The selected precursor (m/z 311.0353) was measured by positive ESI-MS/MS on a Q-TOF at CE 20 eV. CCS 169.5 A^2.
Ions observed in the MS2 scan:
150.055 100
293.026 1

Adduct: [M+H]+
Neutral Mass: 310.0276
Formula: C14H12Cl2N2O2
Smiles: Cc1ccc(C(=O)Nc2ccc(Cl)c(Cl)c2)c(=O)n1C
